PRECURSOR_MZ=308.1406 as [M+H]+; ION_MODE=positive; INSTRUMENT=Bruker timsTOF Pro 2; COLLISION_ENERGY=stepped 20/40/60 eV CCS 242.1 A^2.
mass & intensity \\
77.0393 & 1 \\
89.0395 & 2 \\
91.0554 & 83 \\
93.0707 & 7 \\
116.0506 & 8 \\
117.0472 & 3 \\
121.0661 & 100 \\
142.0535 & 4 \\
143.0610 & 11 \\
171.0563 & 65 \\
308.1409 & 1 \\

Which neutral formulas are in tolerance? C7H20ClF2N7O2 (-0.6 ppm), C16H22NO3P (-1.3 ppm), C18H17N3O2 (+4.1 ppm), C14H23ClFNO3 (-5.6 ppm); 31 CHNOPSFCl formulas within 10 ppm. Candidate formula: C18H17N3O2. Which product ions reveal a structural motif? 91.0554 = benzyl/tropylium. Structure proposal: COc1ccccc1CNC(=O)c1ccc(-n2cccn2)cc1.
